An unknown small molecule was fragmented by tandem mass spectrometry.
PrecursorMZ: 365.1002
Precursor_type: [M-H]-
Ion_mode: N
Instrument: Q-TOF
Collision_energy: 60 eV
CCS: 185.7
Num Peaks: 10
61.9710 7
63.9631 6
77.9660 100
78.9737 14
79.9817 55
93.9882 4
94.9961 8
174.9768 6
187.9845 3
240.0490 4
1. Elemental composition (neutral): C17H22N2O3S2
2. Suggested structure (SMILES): N(CCc1ccc(S(N)(=O)=O)s1)C(=O)C(CCC)c1ccccc1
